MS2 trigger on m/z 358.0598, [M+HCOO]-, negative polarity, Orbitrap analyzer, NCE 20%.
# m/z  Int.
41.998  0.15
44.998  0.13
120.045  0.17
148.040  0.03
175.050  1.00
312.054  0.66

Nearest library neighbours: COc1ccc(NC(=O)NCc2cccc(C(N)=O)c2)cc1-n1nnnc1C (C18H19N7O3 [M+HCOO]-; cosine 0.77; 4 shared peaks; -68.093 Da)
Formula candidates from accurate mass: C11H17F2NO3S2 (-0.6 ppm), C16H12ClN3O2 (-0.7 ppm), C13H15NO6S (-1.3 ppm), C11H15ClF3N3S (-3.6 ppm); 28 CHNOPSFCl formulas within 5 ppm
Neutral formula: C16H12ClN3O2
Precursor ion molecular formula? C17H13ClN3O4-
Formula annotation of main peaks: 312.054 C16H11ClN3O2-; 120.045 C7H6NO-; 41.998 CNO-
Compound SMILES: O=C(NCc1nc(-c2ccc(Cl)cc2)no1)c1ccccc1
